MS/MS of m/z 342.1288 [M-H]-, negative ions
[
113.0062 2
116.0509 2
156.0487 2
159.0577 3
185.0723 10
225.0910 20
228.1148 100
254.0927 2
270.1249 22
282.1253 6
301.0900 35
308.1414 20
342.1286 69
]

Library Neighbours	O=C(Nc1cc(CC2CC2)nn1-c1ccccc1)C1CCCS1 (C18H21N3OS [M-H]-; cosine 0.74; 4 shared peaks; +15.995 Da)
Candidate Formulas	C13H24F2NO5P (+0.2 ppm), C15H22FN3O3S (-1.5 ppm), C18H21N3O2S (+1.8 ppm), C15H19F2N3O4 (+5.0 ppm), C15H25N3O2S2 (-8.0 ppm); 59 CHNOPSFCl formulas within 10 ppm
Formula	C18H21N3O2S
Smiles	C=CCSCC(=O)N1CCN(C(=O)c2cc3ccccc3[nH]2)CC1
Instrument	Bruker timsTOF Pro 2
Collision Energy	20 eV
Ccs	189.4
